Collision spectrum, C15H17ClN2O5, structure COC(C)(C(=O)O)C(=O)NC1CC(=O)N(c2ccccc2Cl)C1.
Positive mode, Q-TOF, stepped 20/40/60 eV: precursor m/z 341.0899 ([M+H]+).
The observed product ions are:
m/z | INTENSITY % | label
----- | ----- | -----
111.0005 | 6 | C6H4Cl+
130.0662 | 26 | C9H8N+
131.0732 | 14 | C9H9N+
138.0116 | 16 | C7H5ClN+
166.0430 | 10 | C9H9ClN+
194.0375 | 100 | C10H9ClNO+
341.0902 | 10 | C15H18ClN2O5+
Collision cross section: 173.9
